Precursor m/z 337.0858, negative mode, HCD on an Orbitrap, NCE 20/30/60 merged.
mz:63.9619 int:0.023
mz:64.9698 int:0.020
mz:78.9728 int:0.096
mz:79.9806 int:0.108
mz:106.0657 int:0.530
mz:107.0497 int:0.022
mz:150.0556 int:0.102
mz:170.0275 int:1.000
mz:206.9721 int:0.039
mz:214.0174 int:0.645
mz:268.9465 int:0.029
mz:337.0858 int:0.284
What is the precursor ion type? [M-H]-. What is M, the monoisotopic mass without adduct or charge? 338.0936. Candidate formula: C15H18N2O5S. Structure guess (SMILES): Cc1cc(C(=O)O)ccc1S(=O)(=O)NC(C)c1c(C)noc1C.
